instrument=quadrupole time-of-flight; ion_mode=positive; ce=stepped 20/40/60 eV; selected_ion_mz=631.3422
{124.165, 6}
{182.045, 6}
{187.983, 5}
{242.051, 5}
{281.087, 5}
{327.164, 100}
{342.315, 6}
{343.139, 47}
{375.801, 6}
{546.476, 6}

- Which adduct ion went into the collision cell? [2M+Na]+
- From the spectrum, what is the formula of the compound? C13H20N8O
- Precursor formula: C26H40N16NaO2+
- Major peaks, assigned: 327.164 C13H20N8NaO+; 281.087 C10H10N8NaO+
- Give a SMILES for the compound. Cc1c(C(=O)NCCn2ncnn2)nnn1CC1CCCC1
